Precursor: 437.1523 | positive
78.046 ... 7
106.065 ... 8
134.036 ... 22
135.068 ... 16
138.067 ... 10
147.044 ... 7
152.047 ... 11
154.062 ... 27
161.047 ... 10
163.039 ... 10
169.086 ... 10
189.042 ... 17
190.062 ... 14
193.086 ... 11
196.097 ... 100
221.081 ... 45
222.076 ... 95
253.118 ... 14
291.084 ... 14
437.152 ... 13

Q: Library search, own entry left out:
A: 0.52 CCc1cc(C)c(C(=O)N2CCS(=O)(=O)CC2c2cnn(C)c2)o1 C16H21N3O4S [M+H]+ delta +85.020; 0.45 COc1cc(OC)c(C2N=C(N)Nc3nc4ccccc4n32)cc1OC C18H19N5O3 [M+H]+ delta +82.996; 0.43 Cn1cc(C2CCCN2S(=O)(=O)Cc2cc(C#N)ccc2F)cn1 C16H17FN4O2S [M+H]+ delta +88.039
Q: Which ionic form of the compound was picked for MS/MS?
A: [M+H]+
Q: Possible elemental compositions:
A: C22H26F2N2OS2 (-1.0 ppm), C18H23F3N2O7 (-1.6 ppm), C19H27F2O7P (-2.8 ppm), C24H21FN2O5 (+3.6 ppm); 119 CHNOPSFCl formulas within 5 ppm
Q: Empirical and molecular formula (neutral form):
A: C18H23F3N2O7
Q: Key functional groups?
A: ester, alcohol, methoxy, urea, benzene ring, trifluoromethyl
Q: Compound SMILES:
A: c1c(C2NC(=O)N(C)C(O)(C(F)(F)F)C2C(=O)OCC)cc(OC)c(OC)c1OC
Q: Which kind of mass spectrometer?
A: Orbitrap ID-X, MSn scans merged into one pseudo-MS2
Q: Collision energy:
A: merged NCE 20/30/40/60
